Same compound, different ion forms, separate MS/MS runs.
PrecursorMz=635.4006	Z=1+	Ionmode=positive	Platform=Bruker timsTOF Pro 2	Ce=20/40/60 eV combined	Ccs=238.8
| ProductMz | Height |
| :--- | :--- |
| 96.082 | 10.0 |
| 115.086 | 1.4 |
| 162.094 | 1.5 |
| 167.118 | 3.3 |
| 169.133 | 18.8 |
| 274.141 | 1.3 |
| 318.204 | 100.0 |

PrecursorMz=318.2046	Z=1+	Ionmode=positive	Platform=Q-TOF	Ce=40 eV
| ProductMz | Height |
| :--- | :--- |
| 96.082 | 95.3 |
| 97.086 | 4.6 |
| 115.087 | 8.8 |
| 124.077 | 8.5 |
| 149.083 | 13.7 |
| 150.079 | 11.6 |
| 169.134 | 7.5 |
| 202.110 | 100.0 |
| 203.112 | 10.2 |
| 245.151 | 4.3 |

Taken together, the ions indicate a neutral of 317.1967 from 635.4006 as [2M+H]+; 317.1973 from 318.2046 as [M+H]+.
formula: C15H23N7O
fragments: from the [2M+H]+ precursor, 318.204 C15H24N7O+; 169.133 C9H17N2O+; 167.118 C9H15N2O+; 96.082 C6H10N+
smiles: C1CC(Nc2cc(C)nc3ncnn23)CCN1CC(=O)N(C)C
